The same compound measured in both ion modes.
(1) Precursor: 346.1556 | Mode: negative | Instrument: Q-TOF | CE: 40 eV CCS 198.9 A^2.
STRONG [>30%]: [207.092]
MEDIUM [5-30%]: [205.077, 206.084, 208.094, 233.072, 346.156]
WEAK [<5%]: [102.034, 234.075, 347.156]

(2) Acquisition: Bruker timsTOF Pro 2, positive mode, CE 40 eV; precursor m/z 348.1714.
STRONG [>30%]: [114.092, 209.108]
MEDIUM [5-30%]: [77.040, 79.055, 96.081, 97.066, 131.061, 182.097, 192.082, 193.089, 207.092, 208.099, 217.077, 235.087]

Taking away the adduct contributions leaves 347.1629 from 346.1556 as [M-H]-, 347.1641 from 348.1714 as [M+H]+.
Determine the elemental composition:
C21H21N3O2
Fragment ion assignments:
from the [M+H]+ precursor, 209.108 C14H13N2+; 114.092 C6H12NO+; 97.066 C6H9O+; 96.081 C6H10N+; 79.055 C6H7+
Assigned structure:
C1(NC(=O)Nc2c(-c3ccccc3)[nH]c3ccccc23)CC2CCC1O2
Known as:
rac-3-[(1R,2S,4S)-7-oxabicyclo[2.2.1]heptan-2-yl]-1-(2-phenyl-1H-indol-3-yl)urea
